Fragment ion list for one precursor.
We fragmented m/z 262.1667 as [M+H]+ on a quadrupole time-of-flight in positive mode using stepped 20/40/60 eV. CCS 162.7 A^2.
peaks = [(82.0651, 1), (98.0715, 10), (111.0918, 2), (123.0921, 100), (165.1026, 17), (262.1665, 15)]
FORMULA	C13H19N5O
SMILES	Cc1nn(C)c(C)c1CCC(=O)Nc1ccn(C)n1
NAME	N-(1-methyl-1H-pyrazol-3-yl)-3-(1,3,5-trimethyl-1H-pyrazol-4-yl)propanamide
